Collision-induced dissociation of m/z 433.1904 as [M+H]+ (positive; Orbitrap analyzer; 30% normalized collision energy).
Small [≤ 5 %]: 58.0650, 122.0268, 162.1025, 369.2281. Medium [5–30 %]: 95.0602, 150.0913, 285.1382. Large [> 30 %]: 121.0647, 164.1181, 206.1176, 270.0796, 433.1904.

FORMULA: C21H28N4O4S
SMILES: COc1ccc(CC(=O)NCCCS(=O)(=O)N2CCN(c3ccccn3)CC2)cc1
